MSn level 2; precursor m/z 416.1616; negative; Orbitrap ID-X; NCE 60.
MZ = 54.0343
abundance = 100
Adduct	[M-H]-
Candidate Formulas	C24H23N3O4 (0.0 ppm), C16H33ClNO7P (+1.3 ppm), C17H20F5N7 (-2.8 ppm), C22H28NO5P (-3.9 ppm); 70 CHNOPSFCl formulas within 5 ppm
Formula	C24H23N3O4
Groups	amide, methoxy, benzene ring, furan, pyrazole
Smiles	COc1ccc(OC)c(-c2cc(C(=O)NCc3ccc(-c4ccoc4)cc3)n(C)n2)c1
